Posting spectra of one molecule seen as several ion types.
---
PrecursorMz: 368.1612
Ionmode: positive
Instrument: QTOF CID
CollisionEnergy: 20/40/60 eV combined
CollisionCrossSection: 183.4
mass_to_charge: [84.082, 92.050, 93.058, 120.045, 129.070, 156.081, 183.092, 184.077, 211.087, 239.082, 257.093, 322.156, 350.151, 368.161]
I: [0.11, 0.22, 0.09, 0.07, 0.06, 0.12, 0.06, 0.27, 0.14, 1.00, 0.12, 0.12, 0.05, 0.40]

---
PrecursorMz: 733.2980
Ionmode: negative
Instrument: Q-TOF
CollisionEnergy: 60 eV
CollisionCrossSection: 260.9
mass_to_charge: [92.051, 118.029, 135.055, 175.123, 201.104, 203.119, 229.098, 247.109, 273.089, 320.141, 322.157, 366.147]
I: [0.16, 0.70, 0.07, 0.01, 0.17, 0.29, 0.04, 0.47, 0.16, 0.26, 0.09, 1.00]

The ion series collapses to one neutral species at 367.1539 from 368.1612 as [M+H]+, 367.1526 from 733.2980 as [2M-H]-.
formula	C20H21N3O4
fragments	from the [2M-H]- precursor, 366.147 C20H20N3O4-; 320.141 C19H18N3O2-; 247.109 C13H15N2O3-; 203.119 C12H15N2O-; 118.029 C7H4NO-
smiles	c1cc(NC(=O)Cc2cccnc2)cc(C(=O)N2CCCCC2C(=O)O)c1
